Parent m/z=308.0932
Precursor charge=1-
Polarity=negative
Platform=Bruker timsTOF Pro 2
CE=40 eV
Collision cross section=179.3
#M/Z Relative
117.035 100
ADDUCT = [M-H]-
FORMULA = C18H15NO4
SMILES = COC(=O)c1ccc(C)c(NC(=O)c2cc3ccccc3o2)c1
